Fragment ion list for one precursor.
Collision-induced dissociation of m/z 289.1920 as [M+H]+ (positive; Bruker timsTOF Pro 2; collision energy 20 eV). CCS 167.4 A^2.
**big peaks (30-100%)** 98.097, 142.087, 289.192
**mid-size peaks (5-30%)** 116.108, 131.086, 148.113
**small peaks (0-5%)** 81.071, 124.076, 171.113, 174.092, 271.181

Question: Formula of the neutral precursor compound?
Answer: C17H24N2O2
Question: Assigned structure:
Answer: c1ccccc1C1CC1CNC(=O)N1CC(C)CC(O)C1
Question: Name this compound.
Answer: (3RS,5SR)-3-hydroxy-5-methyl-N-{[(1R,2R)-2-phenylcyclopropyl]methyl}piperidine-1-carboxamide
